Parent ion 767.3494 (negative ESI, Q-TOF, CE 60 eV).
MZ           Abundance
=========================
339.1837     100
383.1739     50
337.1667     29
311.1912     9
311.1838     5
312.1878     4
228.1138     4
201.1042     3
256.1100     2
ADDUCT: [2M-H]-
FORMULA: C20H24N4O4
PRECURSOR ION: C40H47N8O8-
FRAGMENTS: 339.1837 C19H23N4O2-; 337.1667 C19H21N4O2-; 228.1138 C13H14N3O-
RDBE: 11
GROUPS: carboxylic acid; amide; benzene ring; piperidine; pyrazole
SMILES: C(=O)(c1cccc(NC(=O)c2c(C)nn(C)c2C)c1)N1CCCCC1C(=O)O
